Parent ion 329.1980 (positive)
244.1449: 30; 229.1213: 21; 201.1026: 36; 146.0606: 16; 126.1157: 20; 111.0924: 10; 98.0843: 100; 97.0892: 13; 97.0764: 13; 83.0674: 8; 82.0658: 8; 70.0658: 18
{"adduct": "[M+H]+", "neutral_mass": "328.1899", "candidate_formulas": "C9H26FN8O2P (+2.1 ppm), C18H24N4O2 (+2.4 ppm), C16H29N2O3P (-2.6 ppm), C14H29FO7 (+3.0 ppm), C17H29ClN2O2 (-3.1 ppm); 30 CHNOPSFCl formulas within 10 ppm", "formula": "C18H24N4O2", "groups": "amide, tertiary amine, nitrile, benzene ring, piperazine", "smiles": "N#Cc1ccccc1OCCN1CCN(CC(=O)NC2CC2)CC1", "name": "2-{4-[2-(2-cyanophenoxy)ethyl]piperazin-1-yl}-N-cyclopropylacetamide", "instrument": "Bruker timsTOF Pro 2", "collision_energy": "40 eV", "ccs": "179.2"}
